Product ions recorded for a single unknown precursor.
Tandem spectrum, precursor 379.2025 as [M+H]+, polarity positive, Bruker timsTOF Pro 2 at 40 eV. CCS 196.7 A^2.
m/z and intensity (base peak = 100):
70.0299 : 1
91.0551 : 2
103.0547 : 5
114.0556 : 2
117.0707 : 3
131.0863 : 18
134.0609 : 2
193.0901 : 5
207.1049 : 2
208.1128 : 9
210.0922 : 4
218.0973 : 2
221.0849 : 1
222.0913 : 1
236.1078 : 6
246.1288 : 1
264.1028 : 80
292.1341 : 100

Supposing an [M+H]+ ion, M works out to 379.2025 - 1.0073 = 378.1952 Da.
Filtering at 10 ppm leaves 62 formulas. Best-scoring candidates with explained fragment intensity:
C23H26N2O3 +2.3 ppm, 100%
C13H24F2N8O3 +3.4 ppm, 98%
C17H27N6O2P +5.1 ppm, 99%
Rather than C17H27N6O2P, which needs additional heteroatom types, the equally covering C23H26N2O3 is selected (+2.3 ppm, RDBE 12).
Explained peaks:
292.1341 C19H18NO2+, loss of morpholine (C4H9NO)
264.1028 C17H14NO2+, loss of C6H13NO
236.1078 C16H14NO+, loss of C7H13NO2
208.1128 C15H14N+, loss of C8H13NO3
193.0901 C14H11N+, loss of C9H16NO3
131.0863 C10H11+, loss of C13H16N2O3
103.0547 C8H7+, loss of C15H20N2O3
Likely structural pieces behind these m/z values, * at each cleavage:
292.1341 *C(=O)c1ccc(C)c(NC(=O)C2(c3ccccc3)CCC2)c1
131.0863 *C1(c2ccccc2)CCC1
Candidate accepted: Cc1ccc(C(=O)N2CCOCC2)cc1NC(=O)C1(c2ccccc2)CCC1, C23H26N2O3.
